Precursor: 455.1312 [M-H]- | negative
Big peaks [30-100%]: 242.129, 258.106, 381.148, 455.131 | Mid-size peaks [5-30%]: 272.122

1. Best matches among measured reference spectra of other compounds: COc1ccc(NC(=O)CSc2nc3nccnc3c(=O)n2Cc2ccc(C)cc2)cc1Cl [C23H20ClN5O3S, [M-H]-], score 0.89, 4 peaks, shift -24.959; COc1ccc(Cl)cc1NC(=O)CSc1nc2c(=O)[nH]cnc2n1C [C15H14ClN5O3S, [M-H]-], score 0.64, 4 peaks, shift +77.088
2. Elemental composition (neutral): C23H25ClN4O2S
3. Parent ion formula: C23H24ClN4O2S-
4. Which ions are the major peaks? 272.122 C15H18N3S-
5. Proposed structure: COc1ccc(NC(=O)CSC2=NC3(CCN(C)CC3)N=C2c2ccccc2)cc1Cl
6. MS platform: Orbitrap ID-X
7. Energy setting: 20% (normalized)
